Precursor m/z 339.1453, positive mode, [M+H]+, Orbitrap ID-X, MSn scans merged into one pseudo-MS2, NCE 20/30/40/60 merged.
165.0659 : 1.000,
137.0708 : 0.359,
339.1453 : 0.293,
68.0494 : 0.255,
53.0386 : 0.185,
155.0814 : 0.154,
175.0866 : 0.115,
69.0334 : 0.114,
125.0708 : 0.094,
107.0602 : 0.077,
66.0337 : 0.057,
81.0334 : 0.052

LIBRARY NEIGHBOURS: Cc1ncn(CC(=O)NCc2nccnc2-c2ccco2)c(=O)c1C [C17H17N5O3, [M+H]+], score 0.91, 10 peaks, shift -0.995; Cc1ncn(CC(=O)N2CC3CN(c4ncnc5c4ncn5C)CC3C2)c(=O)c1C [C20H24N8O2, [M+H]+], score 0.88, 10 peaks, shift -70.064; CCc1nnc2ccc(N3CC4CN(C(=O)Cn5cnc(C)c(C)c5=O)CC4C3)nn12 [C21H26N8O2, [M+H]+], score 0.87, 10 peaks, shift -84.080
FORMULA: C18H18N4O3
SMILES: Cc1ncn(CC(=O)NCc2cncc(-c3ccco3)c2)c(=O)c1C
